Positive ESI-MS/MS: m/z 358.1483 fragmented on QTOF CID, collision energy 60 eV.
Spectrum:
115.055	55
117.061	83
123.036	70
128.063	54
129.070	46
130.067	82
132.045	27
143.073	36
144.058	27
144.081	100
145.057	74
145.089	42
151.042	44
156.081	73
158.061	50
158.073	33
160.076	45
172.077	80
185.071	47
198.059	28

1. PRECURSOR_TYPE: [M+H]+
2. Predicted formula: C18H17F2N5O
3. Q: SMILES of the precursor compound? COc1ccc2c(c1)C1(CC1)CN(c1ccc3nnc(C(F)F)n3n1)C2
